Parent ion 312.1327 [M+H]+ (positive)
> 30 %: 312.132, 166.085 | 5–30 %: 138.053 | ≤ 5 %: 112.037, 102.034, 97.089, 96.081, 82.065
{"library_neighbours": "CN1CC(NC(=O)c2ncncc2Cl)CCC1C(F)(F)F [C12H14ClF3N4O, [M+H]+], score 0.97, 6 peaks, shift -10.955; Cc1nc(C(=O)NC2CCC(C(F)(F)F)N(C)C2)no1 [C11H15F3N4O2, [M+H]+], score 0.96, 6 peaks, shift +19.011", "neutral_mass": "311.1245", "formula": "C15H16F3N3O", "groups": "amide, tertiary amine, nitrile, benzene ring, piperidine, trifluoromethyl", "smiles": "CN1CC(NC(=O)c2cccc(C#N)c2)CCC1C(F)(F)F", "instrument": "Bruker timsTOF Pro 2", "collision_energy": "stepped 20/40/60 eV", "ccs": "172.4"}
